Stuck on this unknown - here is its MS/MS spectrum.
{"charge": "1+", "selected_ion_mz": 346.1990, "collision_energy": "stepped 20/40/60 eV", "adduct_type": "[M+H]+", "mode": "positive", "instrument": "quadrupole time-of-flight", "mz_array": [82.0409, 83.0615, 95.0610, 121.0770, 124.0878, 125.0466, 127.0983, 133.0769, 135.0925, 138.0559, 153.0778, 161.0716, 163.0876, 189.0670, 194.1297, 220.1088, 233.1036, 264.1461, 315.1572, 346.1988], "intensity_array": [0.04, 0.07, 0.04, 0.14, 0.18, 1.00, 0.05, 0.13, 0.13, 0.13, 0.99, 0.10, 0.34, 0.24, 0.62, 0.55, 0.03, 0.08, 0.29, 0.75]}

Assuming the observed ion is [M+H]+, M is 346.1990 - 1.0073 = 345.1917 Da.
32 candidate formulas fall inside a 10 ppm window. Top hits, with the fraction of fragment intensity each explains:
C16H23N7O2 +1.2 ppm, 100%
C13H24FN7O3 -2.2 ppm, 81%
C16H31N3OS2 +2.5 ppm, 81%
C16H28FN3O2S +9.0 ppm, 82%
Fragments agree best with C16H23N7O2, which has 9 rings plus double bonds and a +1.2 ppm error.
Main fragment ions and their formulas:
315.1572 C15H19N6O2+, loss of methylamine (CH5N)
220.1088 C11H14N3O2+, loss of C5H10N4
194.1297 C10H16N3O+, loss of C6H8N4O
189.0670 C10H9N2O2+, loss of C6H15N5
163.0876 C9H11N2O+, loss of C7H13N5O
153.0778 C6H9N4O+, loss of C10H15N3O
125.0466 C4H5N4O+, loss of C12H19N3O
Fragment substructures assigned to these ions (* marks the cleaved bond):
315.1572 *C(=O)CCC(C(=O)Nc1nc(C)nn1CC)C(*)c1nccn1C
220.1088 *C(=O)C1CCC(=O)N(C)C1c1nccn1C
194.1297 *C1CCC(=O)N(C)C1c1nccn1C
153.0778 *C(=O)Nc1nc(C)nn1CC
Verdict: CCn1nc(C)nc1NC(=O)C1CCC(=O)N(C)C1c1nccn1C (formula C16H23N7O2).
Heads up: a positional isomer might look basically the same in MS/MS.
